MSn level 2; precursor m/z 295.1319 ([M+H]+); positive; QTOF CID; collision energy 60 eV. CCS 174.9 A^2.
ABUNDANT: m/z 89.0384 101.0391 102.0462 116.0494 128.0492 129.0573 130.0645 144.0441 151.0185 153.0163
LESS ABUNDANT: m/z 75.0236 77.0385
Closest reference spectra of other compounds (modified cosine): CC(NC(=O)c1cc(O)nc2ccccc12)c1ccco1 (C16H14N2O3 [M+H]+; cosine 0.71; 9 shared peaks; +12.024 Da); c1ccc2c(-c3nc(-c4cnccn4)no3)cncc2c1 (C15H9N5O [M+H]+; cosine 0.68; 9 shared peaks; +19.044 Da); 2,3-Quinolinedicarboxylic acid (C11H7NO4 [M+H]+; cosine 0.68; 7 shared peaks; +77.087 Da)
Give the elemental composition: C14H19ClN4O
Precursor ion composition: C14H20ClN4O+
Report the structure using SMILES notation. Clc1ccc(OC)cc1-n1cc(CNC(C)(C)C)nn1
Chemical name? tert-butyl({[1-(2-chloro-5-methoxyphenyl)-1H-1,2,3-triazol-4-yl]methyl})amine
